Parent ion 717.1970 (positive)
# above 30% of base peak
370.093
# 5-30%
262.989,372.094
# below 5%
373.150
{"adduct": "[2M+Na]+", "formula": "C17H18ClN3O3", "rdbe": "10", "instrument": "Bruker timsTOF Pro 2", "collision_energy": "60 eV", "ccs": "244.5"}
